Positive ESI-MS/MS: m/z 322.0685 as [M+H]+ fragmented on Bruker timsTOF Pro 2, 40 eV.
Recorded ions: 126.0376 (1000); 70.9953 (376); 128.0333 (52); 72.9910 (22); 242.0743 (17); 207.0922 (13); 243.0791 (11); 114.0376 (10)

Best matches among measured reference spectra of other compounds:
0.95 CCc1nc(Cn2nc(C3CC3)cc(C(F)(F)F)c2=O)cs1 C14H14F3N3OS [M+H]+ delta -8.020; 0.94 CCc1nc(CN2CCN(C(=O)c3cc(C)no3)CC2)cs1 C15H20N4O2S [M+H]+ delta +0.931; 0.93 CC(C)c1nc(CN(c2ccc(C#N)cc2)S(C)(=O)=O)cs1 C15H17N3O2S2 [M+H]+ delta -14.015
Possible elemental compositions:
C11H16NO8P (-0.4 ppm), C14H15N3O2S2 (+2.0 ppm), C13H11F4NO4 (-3.7 ppm); 74 CHNOPSFCl formulas within 10 ppm
Which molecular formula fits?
C14H15N3O2S2
Exercise: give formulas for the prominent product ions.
126.0376 C6H8NS+
Resolved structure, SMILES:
CCc1nc(CN(c2ccc(C#N)cc2)S(C)(=O)=O)cs1
Any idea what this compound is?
N-(4-cyanophenyl)-N-[(2-ethyl-1,3-thiazol-4-yl)methyl]methanesulfonamide
